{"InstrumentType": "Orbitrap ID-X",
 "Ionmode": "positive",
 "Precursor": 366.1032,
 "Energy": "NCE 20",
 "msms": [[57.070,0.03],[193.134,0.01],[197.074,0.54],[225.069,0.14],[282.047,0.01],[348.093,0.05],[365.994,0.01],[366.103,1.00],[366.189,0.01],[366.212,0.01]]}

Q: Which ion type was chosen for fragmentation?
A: [M+H]+
Q: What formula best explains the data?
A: C17H20ClN3O2S
Q: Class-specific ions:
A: 57.070 = butyl cation
Q: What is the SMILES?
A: Cc1ccc(NC(=O)Cc2csc(NC(=O)C(C)(C)C)n2)cc1Cl
